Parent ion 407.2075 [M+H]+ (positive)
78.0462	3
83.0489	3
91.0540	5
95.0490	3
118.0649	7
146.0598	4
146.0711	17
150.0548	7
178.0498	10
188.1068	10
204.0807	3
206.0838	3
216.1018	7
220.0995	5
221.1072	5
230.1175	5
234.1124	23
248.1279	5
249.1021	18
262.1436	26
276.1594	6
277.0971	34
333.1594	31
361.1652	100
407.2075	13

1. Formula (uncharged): C23H26N4O3
2. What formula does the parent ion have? C23H27N4O3+
3. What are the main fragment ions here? 361.1652 C21H21N4O2+, 333.1594 C21H21N2O2+, 277.0971 C17H13N2O2+, 262.1436 C15H20NO3+, 234.1124 C13H16NO3+
4. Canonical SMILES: CCOC(=O)C1=C(C)NC2=C(C(=O)CC(C)(C)C2)C1c1cn(-c2ccccc2)nn1
5. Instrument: Orbitrap ID-X, MSn scans merged into one pseudo-MS2
6. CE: NCE 20/30/40/60 merged
